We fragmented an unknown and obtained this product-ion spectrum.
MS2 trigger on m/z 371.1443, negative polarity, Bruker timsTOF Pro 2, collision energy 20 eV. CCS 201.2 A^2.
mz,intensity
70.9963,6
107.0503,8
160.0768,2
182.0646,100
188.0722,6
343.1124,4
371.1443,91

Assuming [M-H]-, what neutral mass results? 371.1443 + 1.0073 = 372.1516 Da.
Formula: C20H24N2O3S, +2.2 ppm, RDBE 10 (one of 96 candidates at 10 ppm).
Formulas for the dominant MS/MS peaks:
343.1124 C18H19N2O3S-, loss of ethylene (C2H4)
188.0722 C11H10NO2-, loss of C9H13NOS
182.0646 C9H12NOS-, loss of C11H11NO2
107.0503 C7H7O-, loss of C13H16N2O2S
The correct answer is 4-methyl-N-[(4R)-8-methyl-3,4-dihydro-2H-1-benzopyran-4-yl]-2-(oxan-3-yl)-1,3-thiazole-5-carboxamide, C20H24N2O3S, SMILES Cc1cccc2c1OCCC2NC(=O)c1sc(C2CCCOC2)nc1C.
Stereo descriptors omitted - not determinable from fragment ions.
